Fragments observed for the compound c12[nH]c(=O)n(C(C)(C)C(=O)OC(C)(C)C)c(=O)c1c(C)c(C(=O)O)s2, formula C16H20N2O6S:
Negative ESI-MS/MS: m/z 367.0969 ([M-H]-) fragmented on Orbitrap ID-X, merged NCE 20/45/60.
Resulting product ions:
41.9980:21[CNO-] 57.0339:5[C3H5O-] 65.0138:2 65.9978:8 70.9954:4 110.0061:3 136.0090:13[C6H4N2S-] 138.0008:16 179.9986:5 181.0063:86[C7H5N2O2S-] 223.0531:31[C10H11N2O2S-] 224.9960:55[C8H5N2O4S-] 237.0687:6[C11H13N2O2S-] 249.0321:4 267.0426:9 281.0583:6 311.0323:8 323.1049:6[C15H19N2O4S-] 367.0945:100[C16H19N2O6S-]
